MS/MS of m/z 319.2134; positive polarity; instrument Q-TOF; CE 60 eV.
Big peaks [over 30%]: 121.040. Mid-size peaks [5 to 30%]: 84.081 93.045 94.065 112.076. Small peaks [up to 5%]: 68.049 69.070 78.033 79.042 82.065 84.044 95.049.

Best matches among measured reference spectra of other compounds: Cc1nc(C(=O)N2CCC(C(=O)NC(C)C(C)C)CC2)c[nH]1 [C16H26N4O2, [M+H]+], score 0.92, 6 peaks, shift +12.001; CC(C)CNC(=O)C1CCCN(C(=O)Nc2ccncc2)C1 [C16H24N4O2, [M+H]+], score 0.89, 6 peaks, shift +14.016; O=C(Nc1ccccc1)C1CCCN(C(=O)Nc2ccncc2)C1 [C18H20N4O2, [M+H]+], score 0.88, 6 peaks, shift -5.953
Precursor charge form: [M+H]+
Neutral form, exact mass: 318.2056
Which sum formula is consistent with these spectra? C17H26N4O2
Interpreted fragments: 121.040 C6H5N2O+; 112.076 C6H10NO+; 94.065 C6H8N+; 93.045 C5H5N2+; 84.081 C5H10N+
Compound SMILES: CC(C)C(C)NC(=O)C1CCN(C(=O)Nc2ccncc2)CC1
